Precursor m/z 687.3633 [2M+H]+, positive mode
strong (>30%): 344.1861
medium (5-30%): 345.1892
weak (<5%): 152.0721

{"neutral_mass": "343.1784", "formula": "C20H25NO4", "fragments": "344.1861 C20H26NO4+, 152.0721 C8H10NO2+", "name": "N-(2,3-dihydro-1,4-benzodioxin-5-yl)-2-(3-hydroxyadamantan-1-yl)acetamide", "smiles": "O=C(CC12CC3CC(CC(O)(C3)C1)C2)Nc1cccc2c1OCCO2", "instrument": "Bruker timsTOF Pro 2", "collision_energy": "40 eV", "ccs": "255.2"}
